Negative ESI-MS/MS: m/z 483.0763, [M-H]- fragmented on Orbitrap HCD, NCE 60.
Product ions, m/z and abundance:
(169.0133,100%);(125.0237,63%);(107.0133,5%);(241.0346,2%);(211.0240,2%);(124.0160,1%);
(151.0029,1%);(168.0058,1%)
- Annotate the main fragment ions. 169.0133 C7H5O5-; 125.0237 C6H5O3-; 107.0133 C6H3O2-
- Neutral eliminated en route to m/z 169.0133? C13H14O9
- What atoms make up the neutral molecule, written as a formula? C20H20O14
- Double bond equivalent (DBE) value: 11
- Biosynthetic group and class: Shikimates and Phenylpropanoids / Phenolic acids (C6-C1) / Gallotannins
- Which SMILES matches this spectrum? Oc1c(O)cc(C(=O)OCC2OC(O)C(O)(COC(=O)c3cc(O)c(O)c(O)c3)C2O)cc1O
- Compound: Hamamelitannin
